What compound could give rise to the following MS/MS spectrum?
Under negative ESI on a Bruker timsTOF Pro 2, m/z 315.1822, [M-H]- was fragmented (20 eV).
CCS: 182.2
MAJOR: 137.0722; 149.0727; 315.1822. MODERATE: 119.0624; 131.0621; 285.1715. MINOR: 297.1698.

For [M-H]- the neutral molecule weighs 315.1822 + 1.0073 = 316.1895.
Mass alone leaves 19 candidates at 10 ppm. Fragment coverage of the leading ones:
C17H24N4O2 -1.4 ppm, 100%
C10H21FN10O +3.5 ppm, 100%
C14H25FN4O3 -5.0 ppm, 91%
Result: C17H24N4O2 (-1.4 ppm, RDBE 8). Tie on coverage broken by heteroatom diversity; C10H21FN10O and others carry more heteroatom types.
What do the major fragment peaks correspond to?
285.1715 C16H21N4O-, loss of formaldehyde (CH2O)
149.0727 C8H9N2O-, loss of C9H14N2O
137.0722 C7H9N2O-, loss of C10H14N2O
131.0621 C8H7N2-, loss of C9H16N2O2
119.0624 C7H7N2-, loss of C10H16N2O2
Answer: 1-ethyl-2,5-dimethyl-N-{[(2S,3R)-2-(1H-pyrazol-4-yl)oxolan-3-yl]methyl}-1H-pyrrole-3-carboxamide; C17H24N4O2; Cc1cc(C(=O)NCC2CCOC2c2cn[nH]c2)c(C)n1CC
Why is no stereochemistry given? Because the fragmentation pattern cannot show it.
